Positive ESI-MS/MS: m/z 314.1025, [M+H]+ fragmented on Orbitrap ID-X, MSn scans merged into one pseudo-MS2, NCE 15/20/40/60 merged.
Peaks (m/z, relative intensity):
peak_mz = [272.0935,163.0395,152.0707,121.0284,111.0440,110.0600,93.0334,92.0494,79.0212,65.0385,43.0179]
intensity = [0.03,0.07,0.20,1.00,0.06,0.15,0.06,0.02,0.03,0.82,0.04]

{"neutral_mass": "313.0950", "fragments": "152.0707 C8H10NO2+, 121.0284 C7H5O2+, 65.0385 C5H5+", "formula": "C17H15NO5", "rdbe": "11", "groups": "lactone; amide; benzene ring", "smiles": "CC(=O)Nc1ccc(OC2(C)OC(=O)c3ccccc3O2)cc1", "name": "Parcetasal"}
